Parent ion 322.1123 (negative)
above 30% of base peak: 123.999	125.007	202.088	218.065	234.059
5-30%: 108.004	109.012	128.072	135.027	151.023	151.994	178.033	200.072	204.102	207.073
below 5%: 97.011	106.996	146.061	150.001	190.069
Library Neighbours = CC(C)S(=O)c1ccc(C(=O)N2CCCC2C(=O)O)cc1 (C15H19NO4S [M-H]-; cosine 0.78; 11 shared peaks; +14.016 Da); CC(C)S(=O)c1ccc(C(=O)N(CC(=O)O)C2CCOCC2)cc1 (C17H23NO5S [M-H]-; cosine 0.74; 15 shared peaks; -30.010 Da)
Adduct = [M-H]-
Formula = C16H21NO4S
Groups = carboxylic acid, amide, benzene ring, piperidine
Smiles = CC(C)S(=O)c1ccc(C(=O)N2CCCCC2C(=O)O)cc1
Instrument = Bruker timsTOF Pro 2
Collision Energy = 40 eV
Ccs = 182.5
